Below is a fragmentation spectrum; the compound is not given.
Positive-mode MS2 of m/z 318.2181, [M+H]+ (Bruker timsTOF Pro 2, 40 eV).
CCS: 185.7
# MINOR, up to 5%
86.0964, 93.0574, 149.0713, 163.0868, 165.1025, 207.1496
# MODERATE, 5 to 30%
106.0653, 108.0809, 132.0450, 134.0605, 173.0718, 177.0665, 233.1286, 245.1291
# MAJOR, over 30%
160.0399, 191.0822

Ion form [M+H]+; neutral M computed as 318.2181 - 1.0073 = 317.2108.
12 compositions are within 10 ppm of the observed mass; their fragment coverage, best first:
C18H27N3O2 +1.6 ppm, 100%
C11H27N9S -0.6 ppm, 75%
C13H28ClN7 +4.3 ppm, 41%
C8H25F2N9O2 +2.8 ppm, 30%
Most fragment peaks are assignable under C18H27N3O2, so it is kept (+1.6 ppm, RDBE 7).
Fragment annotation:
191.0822 C10H11N2O2+, loss of C8H17N
160.0399 C9H6NO2+, loss of C9H22N2
134.0605 C8H8NO+, loss of C10H20N2O
108.0809 C7H10N+, loss of C11H18N2O2
106.0653 C7H8N+, loss of C11H20N2O2
Which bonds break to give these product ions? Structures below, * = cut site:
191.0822 *C(=O)Nc1ccc(C)c(C(=O)N(*)C)c1
160.0399 *C(=O)Nc1ccc(C)c(C(*)=O)c1
108.0809 *Nc1ccc(C)c(*)c1
106.0653 *Nc1ccc(C)c(*)c1
The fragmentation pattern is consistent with Cc1ccc(NC(=O)NC2CCCC2)cc1C(=O)N(C)C(C)C, formula C18H27N3O2.
